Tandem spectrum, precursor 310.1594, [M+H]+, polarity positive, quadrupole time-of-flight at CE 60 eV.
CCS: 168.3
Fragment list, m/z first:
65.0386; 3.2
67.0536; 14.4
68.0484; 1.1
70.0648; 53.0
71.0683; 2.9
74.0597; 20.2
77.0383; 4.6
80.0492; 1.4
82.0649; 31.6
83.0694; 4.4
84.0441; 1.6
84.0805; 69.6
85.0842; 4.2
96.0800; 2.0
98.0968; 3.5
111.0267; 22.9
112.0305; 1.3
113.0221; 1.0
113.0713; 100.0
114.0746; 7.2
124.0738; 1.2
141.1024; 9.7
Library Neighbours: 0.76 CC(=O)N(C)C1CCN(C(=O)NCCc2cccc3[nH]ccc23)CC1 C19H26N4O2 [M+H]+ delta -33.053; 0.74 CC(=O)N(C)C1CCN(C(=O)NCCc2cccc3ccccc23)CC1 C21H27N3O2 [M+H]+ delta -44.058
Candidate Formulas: C15H23N3O2S (+3.3 ppm), C12H21F2N3O4 (+6.8 ppm), C8H20FN9OS (+8.3 ppm), C14H22F3NO3 (-9.9 ppm); 27 CHNOPSFCl formulas within 10 ppm
Formula: C15H23N3O2S
Diagnostic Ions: 84.0805 = tetrahydropyridinium (piperidine type)
Smiles: C(Cc1ccsc1)NC(=O)N1CCC(N(C)C(C)=O)CC1
Name: 4-(N-methylacetamido)-N-[2-(thiophen-3-yl)ethyl]piperidine-1-carboxamide
